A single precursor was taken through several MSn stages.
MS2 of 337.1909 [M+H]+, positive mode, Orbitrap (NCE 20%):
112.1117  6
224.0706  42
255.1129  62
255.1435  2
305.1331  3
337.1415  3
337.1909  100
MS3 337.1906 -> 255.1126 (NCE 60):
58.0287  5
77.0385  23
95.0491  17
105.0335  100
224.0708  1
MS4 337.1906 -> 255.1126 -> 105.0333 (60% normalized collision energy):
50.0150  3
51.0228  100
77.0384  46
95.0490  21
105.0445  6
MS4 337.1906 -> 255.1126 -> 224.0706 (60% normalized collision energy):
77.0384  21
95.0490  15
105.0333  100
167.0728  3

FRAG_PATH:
C21H25N2O2+ -(C6H10)-> C15H15N2O2+ -(C8H10N2O)-> C7H5O+
C21H25N2O2+ -(C6H10)-> C15H15N2O2+ -(CH5N)-> C14H10NO2+
Q: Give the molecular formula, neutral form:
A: C21H24N2O2
Q: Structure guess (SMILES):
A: CN(C(=O)c1cccc(NC(=O)c2ccccc2)c1)C1CCCCC1
